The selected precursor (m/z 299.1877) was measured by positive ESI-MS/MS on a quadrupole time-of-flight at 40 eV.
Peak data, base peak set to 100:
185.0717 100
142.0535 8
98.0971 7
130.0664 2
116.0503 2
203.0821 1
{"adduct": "[M+H]+", "formula": "C17H22N4O", "smiles": "Cc1cc(C(=O)N2CCC(N)CC2C)nn1-c1ccccc1"}
